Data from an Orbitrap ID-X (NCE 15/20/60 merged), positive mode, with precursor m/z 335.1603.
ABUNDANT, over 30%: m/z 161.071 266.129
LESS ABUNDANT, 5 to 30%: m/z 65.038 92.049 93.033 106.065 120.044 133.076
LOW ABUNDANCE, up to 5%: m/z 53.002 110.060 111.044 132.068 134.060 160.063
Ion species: [M+H]+
Neutral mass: 334.1542
Formula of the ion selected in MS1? C18H19N6O+
Assign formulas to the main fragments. 266.129 C16H16N3O+, 161.071 C9H9N2O+, 133.076 C8H9N2+, 106.065 C7H8N+, 92.049 C6H6N+
m/z 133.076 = C8H9N2+
Neutral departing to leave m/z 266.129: C2H3N3
What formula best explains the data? C18H18N6O
How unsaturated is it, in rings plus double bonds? 13
Substructures: amide; benzene ring; pyrimidine
Predicted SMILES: Cc1ncc(C(=O)Nc2ccc(Cn3cncn3)cc2)c(C2CC2)n1
